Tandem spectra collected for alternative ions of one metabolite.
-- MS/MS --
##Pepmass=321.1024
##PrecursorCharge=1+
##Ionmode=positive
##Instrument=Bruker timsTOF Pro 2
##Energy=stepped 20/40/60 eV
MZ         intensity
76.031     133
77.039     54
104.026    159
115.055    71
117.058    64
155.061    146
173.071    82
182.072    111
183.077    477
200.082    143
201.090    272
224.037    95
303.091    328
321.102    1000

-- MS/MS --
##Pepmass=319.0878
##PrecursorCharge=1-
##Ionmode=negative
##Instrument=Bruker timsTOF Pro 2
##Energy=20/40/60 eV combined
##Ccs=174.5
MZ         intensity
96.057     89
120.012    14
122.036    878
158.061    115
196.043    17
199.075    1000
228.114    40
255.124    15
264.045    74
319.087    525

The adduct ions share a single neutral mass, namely 320.0951 from 321.1024 as [M+H]+; 320.0951 from 319.0878 as [M-H]-.
Question: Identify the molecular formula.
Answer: C14H16N4O3S
Question: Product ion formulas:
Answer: from the [M+H]+ precursor, 303.091 C14H15N4O2S+; 224.037 C10H10NO3S+; 200.082 C11H10N3O+; 182.072 C11H8N3+; 76.031 C6H4+
Question: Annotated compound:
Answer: 3-(cyclopropylsulfamoyl)-N-(4-methyl-1H-pyrazol-3-yl)benzamide
Question: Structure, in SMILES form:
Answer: Cc1c[nH]nc1NC(=O)c1cccc(S(=O)(=O)NC2CC2)c1
